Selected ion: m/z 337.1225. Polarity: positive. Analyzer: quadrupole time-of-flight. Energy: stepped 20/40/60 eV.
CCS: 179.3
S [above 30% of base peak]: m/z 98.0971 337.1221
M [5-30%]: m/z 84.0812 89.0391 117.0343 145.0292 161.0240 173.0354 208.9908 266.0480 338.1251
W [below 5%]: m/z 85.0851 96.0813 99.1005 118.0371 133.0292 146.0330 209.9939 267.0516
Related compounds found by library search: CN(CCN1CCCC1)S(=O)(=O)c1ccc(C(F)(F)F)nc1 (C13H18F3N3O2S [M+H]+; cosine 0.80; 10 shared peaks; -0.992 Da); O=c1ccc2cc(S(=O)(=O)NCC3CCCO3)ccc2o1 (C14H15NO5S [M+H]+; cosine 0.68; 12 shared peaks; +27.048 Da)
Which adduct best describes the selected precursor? [M+H]+
Monoisotopic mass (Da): 336.1144
Candidate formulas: C17H16N6S (-1.5 ppm), C14H14F2N6O2 (+1.8 ppm), C16H20N2O4S (+2.5 ppm), C15H22ClFO5 (+3.7 ppm), C16H23ClF2OS (+7.7 ppm); 79 CHNOPSFCl formulas within 10 ppm
Anyone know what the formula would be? C16H20N2O4S
The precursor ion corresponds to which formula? C16H21N2O4S+
What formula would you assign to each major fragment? 208.9908 C9H5O4S+; 145.0292 C9H5O2+; 117.0343 C8H5O+; 98.0971 C6H12N+; 84.0812 C5H10N+
Functional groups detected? tertiary amine; sulfonamide; benzene ring; pyrrolidine
SMILES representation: CN(CCN1CCCC1)S(=O)(=O)c1ccc2oc(=O)ccc2c1
